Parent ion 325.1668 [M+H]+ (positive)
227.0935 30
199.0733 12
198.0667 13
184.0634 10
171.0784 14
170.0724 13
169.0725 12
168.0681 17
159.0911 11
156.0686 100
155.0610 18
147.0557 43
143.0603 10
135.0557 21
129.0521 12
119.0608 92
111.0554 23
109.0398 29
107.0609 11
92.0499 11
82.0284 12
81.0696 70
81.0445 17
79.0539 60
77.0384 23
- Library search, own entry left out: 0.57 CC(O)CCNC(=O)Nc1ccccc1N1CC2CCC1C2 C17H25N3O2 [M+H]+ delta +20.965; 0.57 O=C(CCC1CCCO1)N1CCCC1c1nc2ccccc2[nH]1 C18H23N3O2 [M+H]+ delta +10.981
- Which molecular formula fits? C18H20N4O2
- What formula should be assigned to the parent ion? C18H21N4O2+
- Identify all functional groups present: amide; methoxy; aniline nitrogen; benzene ring; piperidine; pyrrolidine
- Resolved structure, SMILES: COc1ccc(C(=O)Nc2ccccc2N2CC3CCC2C3)nn1
- Instrument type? Bruker timsTOF Pro 2
- CE: 60 eV
- CCS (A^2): 176.3
